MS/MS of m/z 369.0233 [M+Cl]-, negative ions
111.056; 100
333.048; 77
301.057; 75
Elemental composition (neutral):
C16H15ClN2O2S
Label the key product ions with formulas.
111.056 C5H7N2O-
Any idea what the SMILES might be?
O=C(NCC1CC(=O)N(c2ccc(Cl)cc2)C1)c1cccs1
Instrument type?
Orbitrap ID-X
Collision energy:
20% (normalized)
